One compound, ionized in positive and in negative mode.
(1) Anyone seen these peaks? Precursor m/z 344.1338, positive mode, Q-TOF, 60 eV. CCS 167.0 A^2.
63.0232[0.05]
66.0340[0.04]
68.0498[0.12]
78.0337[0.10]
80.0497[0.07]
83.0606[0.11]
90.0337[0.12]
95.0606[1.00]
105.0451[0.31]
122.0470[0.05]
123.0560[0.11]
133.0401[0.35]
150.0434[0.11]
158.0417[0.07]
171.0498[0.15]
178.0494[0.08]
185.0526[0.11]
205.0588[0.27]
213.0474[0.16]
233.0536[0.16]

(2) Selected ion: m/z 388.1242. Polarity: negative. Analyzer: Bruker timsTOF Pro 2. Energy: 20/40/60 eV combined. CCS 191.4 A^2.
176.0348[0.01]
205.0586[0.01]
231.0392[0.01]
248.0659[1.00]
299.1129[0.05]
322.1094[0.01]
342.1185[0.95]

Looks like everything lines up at 343.1265 from 344.1338 as [M+H]+, 343.1260 from 388.1242 as [M+HCOO]- neutral.
{"formula": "C14H16F3N5O2", "fragments": "from the [M+H]+ precursor, 213.0474 C9H7F2N2O2+, 205.0588 C8H8F3N2O+, 133.0401 C7H5N2O+, 105.0451 C6H5N2+, 95.0606 C5H7N2+", "smiles": "Cc1n[nH]cc1CNC(=O)NCc1ccnc(OCC(F)(F)F)c1"}
